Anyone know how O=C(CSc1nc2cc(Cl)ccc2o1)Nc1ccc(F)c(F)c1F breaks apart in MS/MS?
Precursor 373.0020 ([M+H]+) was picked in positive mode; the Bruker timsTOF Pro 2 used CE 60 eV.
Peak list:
98.999|0.281, 114.011|1.000, 119.011|0.104, 131.010|0.102, 142.006|0.271, 146.022|0.255, 158.022|0.418
